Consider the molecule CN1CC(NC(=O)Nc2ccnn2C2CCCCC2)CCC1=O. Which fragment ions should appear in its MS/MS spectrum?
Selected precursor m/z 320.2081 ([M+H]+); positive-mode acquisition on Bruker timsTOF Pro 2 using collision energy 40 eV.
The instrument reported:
# Dominant
110.0352 [C4H4N3O+] 112.0759 [C6H10NO+] 84.0558 [C3H6N3+] 129.1024 [C6H13N2O+]
# Intermediate
98.0601 [C5H8NO+] 155.0823 [C7H11N2O2+] 207.0872 [C9H11N4O2+] 83.0860 [C6H11+] 70.0658 [C4H8N+]
# Minor
82.0400 [C3H4N3+] 164.0830 [C8H10N3O+] 86.0603 [C4H8NO+]
